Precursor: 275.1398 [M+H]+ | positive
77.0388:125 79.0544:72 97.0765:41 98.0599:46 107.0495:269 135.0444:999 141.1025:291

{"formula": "C15H18N2O3", "diagnostic_ions": "77.0388 = phenyl", "smiles": "Cc1ccc(O)c(C(=O)N2CCN3C(=O)CCC3C2)c1", "instrument": "Bruker timsTOF Pro 2", "collision_energy": "40 eV", "ccs": "165.6"}
